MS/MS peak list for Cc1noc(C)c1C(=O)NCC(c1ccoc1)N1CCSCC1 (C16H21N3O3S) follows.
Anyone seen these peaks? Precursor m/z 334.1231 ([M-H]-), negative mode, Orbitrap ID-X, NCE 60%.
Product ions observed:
{"mass": [41.998,55.018,65.998,69.034,82.030,92.050,94.065,96.045,108.045,109.041,139.050,151.051],
 "h": [100,26,20,12,8,8,8,89,18,8,45,73],
 "annotation": ["CNO-","","","C4H5O-","C4H4NO-","C6H6N-","C6H8N-","C5H6NO-","C6H6NO-","C5H5N2O-","C6H7N2O2-","C7H7N2O2-"]}
